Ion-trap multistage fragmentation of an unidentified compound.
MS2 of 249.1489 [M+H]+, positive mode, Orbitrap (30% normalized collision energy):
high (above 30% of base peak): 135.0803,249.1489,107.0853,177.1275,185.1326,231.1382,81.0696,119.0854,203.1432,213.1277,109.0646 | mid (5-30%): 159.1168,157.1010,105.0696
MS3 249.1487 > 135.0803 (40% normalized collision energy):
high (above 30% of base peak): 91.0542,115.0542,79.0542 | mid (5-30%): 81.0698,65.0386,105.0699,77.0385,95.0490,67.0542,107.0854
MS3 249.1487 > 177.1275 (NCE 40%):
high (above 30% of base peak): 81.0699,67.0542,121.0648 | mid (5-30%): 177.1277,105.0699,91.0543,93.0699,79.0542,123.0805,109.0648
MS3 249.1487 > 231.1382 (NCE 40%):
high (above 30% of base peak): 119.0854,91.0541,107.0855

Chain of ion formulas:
C15H21O3+ -(C6H10O2)-> C9H11O+
C15H21O3+ -(C3H4O2)-> C12H17O+
C15H21O3+ -(H2O)-> C15H19O2+
formula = C15H20O3
smiles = C=C(C(=O)O)C1CCC(C)C2CC(=O)C(C)=C2C1
name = Rupestonic acid
